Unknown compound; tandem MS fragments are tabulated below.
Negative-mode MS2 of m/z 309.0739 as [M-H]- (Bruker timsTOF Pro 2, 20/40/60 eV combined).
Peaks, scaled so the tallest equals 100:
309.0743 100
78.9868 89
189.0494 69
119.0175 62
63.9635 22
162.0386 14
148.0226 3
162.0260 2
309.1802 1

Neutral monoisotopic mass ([M-H]-): 309.0739 + 1.0073 = 310.0812 Da
10 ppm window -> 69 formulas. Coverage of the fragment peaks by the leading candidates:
C8H17F3N2O5S +0.5 ppm, 98%
C14H18N2O2S2 +0.7 ppm, 100%
C13H20ClFO3S +2.0 ppm, 94%
C12H20FO4PS +2.5 ppm, 94%
C16H19ClO2S +5.6 ppm, 94%
C14H18N2O2S2 (+0.7 ppm, RDBE 7) gives the best fit to the product ions.
Annotated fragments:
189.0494 C10H9N2S-, loss of C4H8O2S
162.0386 C9H8NS-, loss of C5H9NO2S
119.0175 C4H7O2S-, loss of C10H10N2S
78.9868 CH3O2S-, loss of C13H14N2S
63.9635 O2S-, loss of C14H17N2S
Candidate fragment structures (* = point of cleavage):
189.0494 *C(C)Nc1nc2cc(C)ccc2s1
119.0175 *C1(S(C)(=O)=O)CC1
78.9868 *S(C)(=O)=O
Name: N-[1-(1-methanesulfonylcyclopropyl)ethyl]-5-methyl-1,3-benzothiazol-2-amine; Formula: C14H18N2O2S2; SMILES: Cc1ccc2sc(NC(C)C3(S(C)(=O)=O)CC3)nc2c1
